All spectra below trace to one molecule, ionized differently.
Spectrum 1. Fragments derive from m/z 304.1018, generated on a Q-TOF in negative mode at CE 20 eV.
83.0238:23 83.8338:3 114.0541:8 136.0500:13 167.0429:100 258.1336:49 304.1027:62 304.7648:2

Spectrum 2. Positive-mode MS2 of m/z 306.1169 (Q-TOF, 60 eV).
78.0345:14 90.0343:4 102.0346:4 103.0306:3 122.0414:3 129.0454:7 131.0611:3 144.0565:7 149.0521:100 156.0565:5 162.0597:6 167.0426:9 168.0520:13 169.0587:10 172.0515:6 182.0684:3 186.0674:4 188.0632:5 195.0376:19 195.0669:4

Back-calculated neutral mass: 305.1091 from 304.1018 as [M-H]-; 305.1096 from 306.1169 as [M+H]+.
- So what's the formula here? C14H13F2N5O
- Determine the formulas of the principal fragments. from the [M+H]+ precursor, 195.0376 C9H5F2N2O+, 172.0515 C9H6N3O+, 169.0587 C8H7F2N2+, 168.0520 C8H6F2N2+, 167.0426 C8H5F2N2+
- Annotated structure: N#CC1CNCC1NC(=O)c1c(C(F)F)nc2ccccn12
